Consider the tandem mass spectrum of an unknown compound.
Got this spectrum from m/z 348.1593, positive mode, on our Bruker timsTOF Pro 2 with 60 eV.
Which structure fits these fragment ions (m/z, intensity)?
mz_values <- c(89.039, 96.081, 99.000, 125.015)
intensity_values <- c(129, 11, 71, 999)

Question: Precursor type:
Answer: [M+H]+
Question: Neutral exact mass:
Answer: 347.1513
Question: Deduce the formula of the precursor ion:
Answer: C17H23ClN5O+
Question: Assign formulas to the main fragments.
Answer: 125.015 C7H6Cl+; 89.039 C7H5+
Question: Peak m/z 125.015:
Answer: C7H6Cl+
Question: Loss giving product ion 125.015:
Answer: C10H17N5O
Question: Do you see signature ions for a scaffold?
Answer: 125.015 = chlorobenzyl
Question: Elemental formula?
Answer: C17H22ClN5O
Question: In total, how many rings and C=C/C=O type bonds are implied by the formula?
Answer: 9
Question: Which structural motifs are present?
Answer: amide, tertiary amine, benzene ring, piperidine, aryl chloride
Question: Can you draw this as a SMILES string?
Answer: C1(CNC(=O)Cn2cncn2)CCN(Cc2ccccc2Cl)CC1
